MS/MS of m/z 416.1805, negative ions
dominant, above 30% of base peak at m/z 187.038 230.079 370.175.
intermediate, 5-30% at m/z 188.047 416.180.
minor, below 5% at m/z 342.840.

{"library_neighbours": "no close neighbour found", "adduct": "[M+HCOO]-", "neutral_mass": "371.1821", "candidate_formulas": "C18H24F3N3O2 (+0.6 ppm), C17H35Cl2NOS (+1.8 ppm), C15H31ClFN3O2S (+3.6 ppm), C13H27F2N5O3S (+5.5 ppm), C17H26FN3O5 (-9.0 ppm); 57 CHNOPSFCl formulas within 10 ppm", "formula": "C18H24F3N3O2", "precursor_ion": "C19H25F3N3O4-", "fragments": "370.175 C18H23F3N3O2-; 187.038 C9H6F3O-", "smiles": "O=C(NCC1CCCNC1)N1CCOC(c2ccc(C(F)(F)F)cc2)C1", "instrument": "Bruker timsTOF Pro 2", "collision_energy": "20 eV", "ccs": "211.6"}
